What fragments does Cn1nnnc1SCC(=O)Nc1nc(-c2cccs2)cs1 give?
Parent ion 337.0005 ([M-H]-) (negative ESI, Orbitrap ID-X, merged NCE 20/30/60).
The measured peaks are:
strong (>30%): 55.0296 115.0078 [C2H3N4S-] 179.9813 [C7H4N2S2-] 189.0121 263.0172 337.0000 [C11H9N6OS3-]
medium (5-30%): 40.0061 42.0093 57.9752 [CNS-] 190.9274
